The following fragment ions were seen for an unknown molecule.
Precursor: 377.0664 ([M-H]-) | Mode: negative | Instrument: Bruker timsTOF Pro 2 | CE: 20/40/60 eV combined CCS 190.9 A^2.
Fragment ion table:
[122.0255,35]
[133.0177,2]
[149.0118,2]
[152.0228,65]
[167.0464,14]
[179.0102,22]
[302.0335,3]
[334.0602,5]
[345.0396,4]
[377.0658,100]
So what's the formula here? C16H15ClN4O5
Inferred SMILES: Clc1ccc(NCC(=O)Nc2ccc([N+](=O)[O-])cc2OC)cc1C(N)=O
Can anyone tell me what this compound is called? 2-chloro-5-({[(2-methoxy-4-nitrophenyl)carbamoyl]methyl}amino)benzamide
